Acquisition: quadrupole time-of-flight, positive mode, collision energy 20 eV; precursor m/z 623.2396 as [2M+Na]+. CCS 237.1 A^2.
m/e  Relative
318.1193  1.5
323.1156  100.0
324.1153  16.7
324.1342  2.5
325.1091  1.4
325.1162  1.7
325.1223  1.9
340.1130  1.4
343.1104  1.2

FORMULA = C12H20N4O3S
